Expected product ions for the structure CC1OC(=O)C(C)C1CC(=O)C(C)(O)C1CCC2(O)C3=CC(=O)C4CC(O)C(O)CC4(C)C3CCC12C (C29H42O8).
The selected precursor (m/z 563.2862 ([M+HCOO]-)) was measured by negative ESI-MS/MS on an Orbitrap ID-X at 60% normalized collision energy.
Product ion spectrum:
- 55.0186	175
- 57.0342	242
- 59.0135	355
- 71.0135	352
- 73.0291	334
- 85.0292	1000
- 101.0240	220
- 125.0605	244
- 125.0968	234
- 153.0917	214
- 221.0961	171
- 249.1485	582
- 255.1375	188
- 273.1482	985
- 285.1481	242
- 301.1792	360
